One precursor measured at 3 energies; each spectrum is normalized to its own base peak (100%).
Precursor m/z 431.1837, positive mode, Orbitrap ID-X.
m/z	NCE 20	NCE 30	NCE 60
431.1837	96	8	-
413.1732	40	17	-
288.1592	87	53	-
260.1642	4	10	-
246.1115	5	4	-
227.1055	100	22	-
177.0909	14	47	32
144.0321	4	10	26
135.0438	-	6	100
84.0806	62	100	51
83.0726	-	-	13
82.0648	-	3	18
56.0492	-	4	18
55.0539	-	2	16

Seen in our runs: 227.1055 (C10H16ClN4+) tops the low-energy scan, 135.0438 (C8H7O2+) tops the high-energy scan.
Adduct: [M+H]+
Formula: C22H27ClN4O3
Smiles: CN(c1ncc(Cl)cn1)C1CCN(C(=O)COc2cccc3c2OC(C)(C)C3)CC1
